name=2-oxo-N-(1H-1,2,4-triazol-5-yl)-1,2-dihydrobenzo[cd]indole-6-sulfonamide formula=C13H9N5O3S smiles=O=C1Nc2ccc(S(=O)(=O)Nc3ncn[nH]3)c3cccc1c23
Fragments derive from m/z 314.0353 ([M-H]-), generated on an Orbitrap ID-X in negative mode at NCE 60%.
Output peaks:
195.0548 (4), 193.0392 (7), 183.0311 (100), 168.0441 (20), 167.0363 (41), 143.0365 (5), 139.0417 (3), 83.0355 (21)
